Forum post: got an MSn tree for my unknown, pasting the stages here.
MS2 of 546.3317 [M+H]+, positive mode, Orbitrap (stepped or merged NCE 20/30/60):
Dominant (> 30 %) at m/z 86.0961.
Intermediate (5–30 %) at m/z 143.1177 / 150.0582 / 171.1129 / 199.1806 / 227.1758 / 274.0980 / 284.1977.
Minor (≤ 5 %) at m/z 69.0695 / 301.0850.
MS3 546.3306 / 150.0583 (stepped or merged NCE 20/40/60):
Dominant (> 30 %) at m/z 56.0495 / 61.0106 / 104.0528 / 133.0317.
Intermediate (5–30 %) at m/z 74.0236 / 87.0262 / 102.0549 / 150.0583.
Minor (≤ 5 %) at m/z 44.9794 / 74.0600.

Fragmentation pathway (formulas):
C25H48N5O6S+, minus C20H36N4O4 gives C5H12NO2S+
Candidate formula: C25H47N5O6S. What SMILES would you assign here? CCC(C)C(N)C(=O)NC(C(=O)NCC(=O)NC(CC(C)C)C(=O)NC(CCSC)C(=O)O)C(C)CC.
